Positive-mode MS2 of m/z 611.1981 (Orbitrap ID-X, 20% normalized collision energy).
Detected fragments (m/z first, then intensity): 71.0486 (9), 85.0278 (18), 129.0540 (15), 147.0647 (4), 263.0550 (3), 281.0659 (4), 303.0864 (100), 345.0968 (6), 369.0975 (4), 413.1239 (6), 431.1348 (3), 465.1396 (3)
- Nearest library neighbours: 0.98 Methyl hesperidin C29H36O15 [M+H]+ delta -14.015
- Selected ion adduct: [M+H]+
- Neutral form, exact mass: 610.1898
- What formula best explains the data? C28H34O15
- Based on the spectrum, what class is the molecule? Flavonoids / Flavonoid glycosides
- Predicted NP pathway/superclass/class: Shikimates and Phenylpropanoids; Flavonoids; Flavanones
- Which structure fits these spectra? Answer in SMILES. COc1ccc(C2CC(=O)c3c(O)cc(OC4OC(COC5OC(C)C(O)C(O)C5O)C(O)C(O)C4O)cc3O2)cc1O
- Library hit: hesperidin
